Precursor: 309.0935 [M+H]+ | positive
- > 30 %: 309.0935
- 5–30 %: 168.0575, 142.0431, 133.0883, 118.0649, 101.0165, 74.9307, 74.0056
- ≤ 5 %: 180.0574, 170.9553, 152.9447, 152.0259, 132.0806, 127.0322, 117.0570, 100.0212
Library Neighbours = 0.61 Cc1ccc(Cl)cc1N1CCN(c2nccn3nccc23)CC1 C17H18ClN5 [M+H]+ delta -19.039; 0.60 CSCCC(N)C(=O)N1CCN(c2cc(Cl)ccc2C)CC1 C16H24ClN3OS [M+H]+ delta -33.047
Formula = C14H17ClN4S
Precursor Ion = C14H18ClN4S+
Fragments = 168.0575 C9H11ClN+, 142.0431 C5H8N3S+, 133.0883 C9H11N+, 132.0806 C9H10N+, 127.0322 C5H7N2S+, 118.0649 C8H8N+, 117.0570 C8H7N+, 101.0165 C3H5N2S+
Smiles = Cc1nsc(N2CCN(c3cc(Cl)ccc3C)CC2)n1
Instrument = Orbitrap ID-X, MSn scans merged into one pseudo-MS2
Collision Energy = stepped or merged NCE 15/20/40/45/60
